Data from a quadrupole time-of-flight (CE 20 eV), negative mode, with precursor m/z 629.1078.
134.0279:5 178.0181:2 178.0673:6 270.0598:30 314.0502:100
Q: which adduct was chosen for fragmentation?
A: [2M-H]-
Q: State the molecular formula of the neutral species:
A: C13H14FNO5S
Q: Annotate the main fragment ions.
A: 314.0502 C13H13FNO5S-, 178.0673 C10H9FNO-, 134.0279 C4H8NO2S-
Q: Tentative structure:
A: C1C(C(=O)O)N(C(=O)Cc2ccc(F)cc2)CCS1(=O)=O
